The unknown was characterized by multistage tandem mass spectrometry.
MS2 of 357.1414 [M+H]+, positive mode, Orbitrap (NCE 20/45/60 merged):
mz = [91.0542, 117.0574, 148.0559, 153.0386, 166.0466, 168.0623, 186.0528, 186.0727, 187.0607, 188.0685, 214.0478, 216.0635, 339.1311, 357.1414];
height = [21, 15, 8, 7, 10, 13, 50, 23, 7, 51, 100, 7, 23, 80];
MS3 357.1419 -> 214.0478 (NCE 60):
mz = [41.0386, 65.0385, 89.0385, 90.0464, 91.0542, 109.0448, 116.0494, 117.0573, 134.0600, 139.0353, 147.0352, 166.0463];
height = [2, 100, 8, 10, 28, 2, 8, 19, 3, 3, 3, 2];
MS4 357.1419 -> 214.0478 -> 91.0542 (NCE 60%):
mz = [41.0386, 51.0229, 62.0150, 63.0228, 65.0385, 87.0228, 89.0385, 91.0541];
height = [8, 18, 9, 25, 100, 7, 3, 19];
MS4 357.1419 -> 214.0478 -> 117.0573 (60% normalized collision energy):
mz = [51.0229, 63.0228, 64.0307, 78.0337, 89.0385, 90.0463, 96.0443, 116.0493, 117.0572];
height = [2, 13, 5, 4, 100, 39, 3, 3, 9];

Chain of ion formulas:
C17H20F3N2O3+ -(C7H13NO2)-> C10H7F3NO+ -(C3F3NO)-> C7H7+
C17H20F3N2O3+ -(C7H13NO2)-> C10H7F3NO+ -(C2F3O)-> C8H7N+
Molecular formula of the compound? C17H19F3N2O3. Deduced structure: O=C(O)CC1CCCN(C(=O)c2cc(C3CC3)nc(C(F)(F)F)c2)C1.
